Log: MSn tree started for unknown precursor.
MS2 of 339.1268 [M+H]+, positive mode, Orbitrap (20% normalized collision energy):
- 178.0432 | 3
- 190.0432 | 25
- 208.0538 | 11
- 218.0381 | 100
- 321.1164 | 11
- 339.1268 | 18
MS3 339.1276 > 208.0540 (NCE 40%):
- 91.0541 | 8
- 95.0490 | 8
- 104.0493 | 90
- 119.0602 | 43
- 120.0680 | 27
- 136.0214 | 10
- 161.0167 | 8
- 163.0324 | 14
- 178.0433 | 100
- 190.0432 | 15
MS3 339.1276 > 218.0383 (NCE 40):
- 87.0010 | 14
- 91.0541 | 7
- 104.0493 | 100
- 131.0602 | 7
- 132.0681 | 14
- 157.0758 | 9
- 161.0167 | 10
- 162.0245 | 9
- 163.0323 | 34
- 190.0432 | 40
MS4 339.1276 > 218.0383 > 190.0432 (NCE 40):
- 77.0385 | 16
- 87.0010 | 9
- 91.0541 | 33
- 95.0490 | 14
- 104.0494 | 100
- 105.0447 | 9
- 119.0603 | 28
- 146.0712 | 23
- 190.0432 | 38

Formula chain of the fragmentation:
C18H19N4OS+ -(C8H11N)-> C10H8N3OS+ -(CO)-> C9H8N3S+
Question: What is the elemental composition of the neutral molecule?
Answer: C18H18N4OS
Question: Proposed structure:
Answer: c1cc(NC(=O)CSc2ncn(-c3ccccc3)n2)c(C)cc1C
